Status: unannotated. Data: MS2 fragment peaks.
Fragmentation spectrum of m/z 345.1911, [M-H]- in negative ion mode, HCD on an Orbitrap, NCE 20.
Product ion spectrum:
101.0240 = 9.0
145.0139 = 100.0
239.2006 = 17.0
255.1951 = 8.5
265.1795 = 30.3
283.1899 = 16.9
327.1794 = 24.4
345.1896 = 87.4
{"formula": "C17H30O7", "np_class": "Fatty acids; Fatty Acids and Conjugates", "smiles": "C(CCCCCCC)CCC(C(=O)O)C(O)(CCC(=O)O)C(=O)O", "name": "(3S,4S)-3-hydroxytetradecane-1,3,4-tricarboxylic acid"}
